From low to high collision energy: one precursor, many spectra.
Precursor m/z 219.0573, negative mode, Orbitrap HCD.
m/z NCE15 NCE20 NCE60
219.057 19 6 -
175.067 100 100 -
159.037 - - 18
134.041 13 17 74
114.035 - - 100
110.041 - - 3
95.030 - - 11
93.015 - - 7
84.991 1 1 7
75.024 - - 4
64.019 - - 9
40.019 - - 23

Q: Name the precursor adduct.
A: [M-H]-
Q: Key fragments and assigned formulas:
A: 175.067 C10H8FN2-; 159.037 C9H4FN2-; 95.030 C6H4F-
Q: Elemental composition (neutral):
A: C11H9FN2O2
Q: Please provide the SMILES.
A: Cc1nn(-c2cccc(F)c2)cc1C(=O)O
